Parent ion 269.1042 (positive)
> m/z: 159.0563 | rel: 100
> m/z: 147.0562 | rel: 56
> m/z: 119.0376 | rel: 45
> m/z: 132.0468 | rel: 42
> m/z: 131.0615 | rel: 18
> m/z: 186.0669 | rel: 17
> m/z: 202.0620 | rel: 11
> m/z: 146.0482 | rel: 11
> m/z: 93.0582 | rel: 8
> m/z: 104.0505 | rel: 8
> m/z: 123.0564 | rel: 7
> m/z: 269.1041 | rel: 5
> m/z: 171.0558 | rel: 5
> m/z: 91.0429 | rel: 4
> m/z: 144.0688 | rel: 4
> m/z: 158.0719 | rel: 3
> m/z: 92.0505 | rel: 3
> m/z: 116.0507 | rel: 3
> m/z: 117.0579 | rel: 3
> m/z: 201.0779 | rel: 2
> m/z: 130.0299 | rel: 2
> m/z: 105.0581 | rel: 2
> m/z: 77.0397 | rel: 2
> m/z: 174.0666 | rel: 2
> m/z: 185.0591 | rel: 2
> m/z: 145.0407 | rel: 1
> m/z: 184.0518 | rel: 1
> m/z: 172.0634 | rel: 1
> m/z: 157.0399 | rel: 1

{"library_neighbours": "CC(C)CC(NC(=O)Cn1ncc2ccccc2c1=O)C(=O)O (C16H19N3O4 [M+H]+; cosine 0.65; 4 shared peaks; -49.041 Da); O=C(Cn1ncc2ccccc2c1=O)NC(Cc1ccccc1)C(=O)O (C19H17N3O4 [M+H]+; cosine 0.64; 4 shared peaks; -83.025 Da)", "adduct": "[M+H]+", "formula": "C14H12N4O2", "fragments": "159.0563 C9H7N2O+, 147.0562 C8H7N2O+, 146.0482 C8H6N2O+, 131.0615 C8H7N2+, 123.0564 C6H7N2O+", "rdbe": "11", "groups": "imidazole", "smiles": "O=c1nc2cccccc-2n1Cc1noc(C2CC2)n1", "instrument": "Bruker timsTOF Pro 2", "collision_energy": "40 eV", "ccs": "163.0"}
